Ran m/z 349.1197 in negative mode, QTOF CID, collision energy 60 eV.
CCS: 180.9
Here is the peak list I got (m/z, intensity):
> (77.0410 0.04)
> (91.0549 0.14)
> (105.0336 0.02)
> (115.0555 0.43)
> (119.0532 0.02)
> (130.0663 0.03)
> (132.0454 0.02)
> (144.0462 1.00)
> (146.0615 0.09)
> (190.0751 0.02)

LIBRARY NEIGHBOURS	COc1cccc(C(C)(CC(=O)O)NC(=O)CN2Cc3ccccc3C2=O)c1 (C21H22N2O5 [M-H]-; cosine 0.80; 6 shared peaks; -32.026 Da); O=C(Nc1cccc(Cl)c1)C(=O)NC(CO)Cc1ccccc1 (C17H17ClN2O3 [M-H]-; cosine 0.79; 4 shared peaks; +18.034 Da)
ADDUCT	[M-H]-
FORMULA	C20H18N2O4
SMILES	O=C(CN1Cc2ccccc2C1=O)NC1CC(C(=O)O)c2ccccc21
